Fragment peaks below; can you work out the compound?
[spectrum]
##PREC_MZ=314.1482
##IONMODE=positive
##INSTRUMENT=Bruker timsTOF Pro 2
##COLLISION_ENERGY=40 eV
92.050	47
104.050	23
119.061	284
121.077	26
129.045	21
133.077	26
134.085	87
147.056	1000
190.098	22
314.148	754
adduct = [M+H]+
neutral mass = 313.1402
formula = C15H18F3N3O
groups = amide, aniline nitrogen, pyridine, pyrrolidine, trifluoromethyl
smiles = FC(F)(F)C1CCN(C(=O)c2ccnc3c2CCN3)C1(C)C
name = 2,2-dimethyl-1-{1H,2H,3H-pyrrolo[2,3-b]pyridine-4-carbonyl}-3-(trifluoromethyl)pyrrolidine
